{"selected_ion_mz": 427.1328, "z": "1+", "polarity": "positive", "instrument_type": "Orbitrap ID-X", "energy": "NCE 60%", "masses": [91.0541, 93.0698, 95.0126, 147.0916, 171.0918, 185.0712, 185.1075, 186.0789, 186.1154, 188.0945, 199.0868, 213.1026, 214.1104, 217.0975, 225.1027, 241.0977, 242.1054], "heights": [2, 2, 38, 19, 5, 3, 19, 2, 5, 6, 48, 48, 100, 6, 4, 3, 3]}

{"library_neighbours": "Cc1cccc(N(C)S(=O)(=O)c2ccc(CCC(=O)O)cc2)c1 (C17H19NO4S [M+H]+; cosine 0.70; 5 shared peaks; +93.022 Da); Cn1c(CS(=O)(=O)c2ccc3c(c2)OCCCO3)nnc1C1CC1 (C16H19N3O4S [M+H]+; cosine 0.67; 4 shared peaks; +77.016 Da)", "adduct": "[M+H]+", "formula": "C22H22N2O5S", "diagnostic_ions": "91.0541 = benzyl/tropylium", "smiles": "c1coc(C(=O)N2CCCc3ccc(NS(=O)(=O)c4cc(C)ccc4OC)cc32)c1"}
